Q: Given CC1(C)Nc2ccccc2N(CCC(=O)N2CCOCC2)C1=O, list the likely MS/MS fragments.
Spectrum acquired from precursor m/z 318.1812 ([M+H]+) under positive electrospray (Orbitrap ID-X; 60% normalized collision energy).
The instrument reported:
161.1071:100[C10H13N2+] 133.0758:11[C8H9N2+] 144.0806:9[C10H10N+] 146.0837:6[C9H10N2+] 55.0175:4[C3H3O+] 203.1181:3[C12H15N2O+] 88.0753:3[C4H10NO+] 119.0601:3[C7H7N2+] 185.1074:3[C12H13N2+] 149.1072:3[C9H13N2+]
